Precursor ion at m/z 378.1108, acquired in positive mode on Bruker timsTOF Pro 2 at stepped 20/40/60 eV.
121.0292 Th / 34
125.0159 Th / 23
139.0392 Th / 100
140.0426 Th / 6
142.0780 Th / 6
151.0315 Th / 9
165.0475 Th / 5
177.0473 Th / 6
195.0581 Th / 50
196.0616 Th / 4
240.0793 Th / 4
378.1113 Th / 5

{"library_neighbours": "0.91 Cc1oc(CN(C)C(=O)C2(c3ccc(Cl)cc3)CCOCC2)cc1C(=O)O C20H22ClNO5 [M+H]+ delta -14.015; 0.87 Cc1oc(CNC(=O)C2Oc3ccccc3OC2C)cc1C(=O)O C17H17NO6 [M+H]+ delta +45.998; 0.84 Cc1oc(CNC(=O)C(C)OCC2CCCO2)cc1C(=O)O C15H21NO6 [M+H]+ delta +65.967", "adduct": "[M+H]+", "formula": "C19H20ClNO5", "fragments": "195.0581 C11H12ClO+; 151.0315 C9H8Cl+; 139.0392 C7H7O3+; 125.0159 C7H6Cl+; 121.0292 C7H5O2+", "diagnostic_ions": "125.0159 = chlorobenzyl", "smiles": "Cc1oc(CNC(=O)C2(c3ccccc3Cl)CCOCC2)cc1C(=O)O"}
